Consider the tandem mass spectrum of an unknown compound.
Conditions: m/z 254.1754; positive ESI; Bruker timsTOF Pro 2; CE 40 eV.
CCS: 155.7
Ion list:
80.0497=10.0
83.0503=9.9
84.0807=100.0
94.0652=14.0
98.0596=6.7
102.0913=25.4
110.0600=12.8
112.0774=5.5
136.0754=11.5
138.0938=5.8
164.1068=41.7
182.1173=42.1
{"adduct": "[M+H]+", "neutral_mass": "253.1678", "fragments": "182.1173 C10H16NO2+; 164.1068 C10H14NO+; 84.0807 C5H10N+", "formula": "C14H23NO3", "groups": "amide; alcohol; piperidine", "smiles": "C1CC1COC1CCCN(C(=O)C2(O)CCC2)C1"}
